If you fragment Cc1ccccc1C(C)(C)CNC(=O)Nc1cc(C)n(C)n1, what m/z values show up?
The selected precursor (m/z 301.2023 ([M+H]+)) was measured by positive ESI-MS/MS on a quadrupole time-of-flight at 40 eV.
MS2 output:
77.0392 2
79.0547 2
105.0705 72
110.0720 5
112.0876 14
119.0864 5
138.0671 100
155.0931 4
CCS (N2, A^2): 174.1
